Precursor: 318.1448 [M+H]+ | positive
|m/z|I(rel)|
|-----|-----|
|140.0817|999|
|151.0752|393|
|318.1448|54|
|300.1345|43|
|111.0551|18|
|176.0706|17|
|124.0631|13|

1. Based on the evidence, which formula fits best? C16H19N3O4
2. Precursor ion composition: C16H20N3O4+
3. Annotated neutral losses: H2O (water) to 300.1345
4. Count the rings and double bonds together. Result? 9
5. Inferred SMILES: COc1ccc(CC(=O)NCc2nc(=O)cc(C)[nH]2)cc1OC
6. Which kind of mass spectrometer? Orbitrap ID-X
7. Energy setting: 30% (normalized)
